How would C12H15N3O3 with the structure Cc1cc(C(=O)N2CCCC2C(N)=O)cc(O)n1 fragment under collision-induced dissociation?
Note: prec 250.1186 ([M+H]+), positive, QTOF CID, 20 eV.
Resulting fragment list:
+++ (over 30%):
136.0396 / 205.0971
++ (5 to 30%):
205.0886
+ (up to 5%):
233.0942
